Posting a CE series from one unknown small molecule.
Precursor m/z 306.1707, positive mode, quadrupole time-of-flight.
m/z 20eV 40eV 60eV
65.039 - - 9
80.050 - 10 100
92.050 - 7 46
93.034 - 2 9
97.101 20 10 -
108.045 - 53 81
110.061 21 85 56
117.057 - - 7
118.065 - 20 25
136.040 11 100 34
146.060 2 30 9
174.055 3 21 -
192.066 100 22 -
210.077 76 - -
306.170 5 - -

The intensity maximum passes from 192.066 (C10H10NO3+) at low energy to 80.050 (C5H6N+) at high energy.
Adduct	[M+H]+
Fragments	210.077 C10H12NO4+, 192.066 C10H10NO3+, 174.055 C10H8NO2+, 146.060 C9H8NO+, 136.040 C7H6NO2+, 118.065 C8H8N+, 110.061 C6H8NO+, 108.045 C6H6NO+
Formula	C17H23NO4
Smiles	CC(C(=O)O)C(=O)Nc1ccccc1OCC1CCCCC1
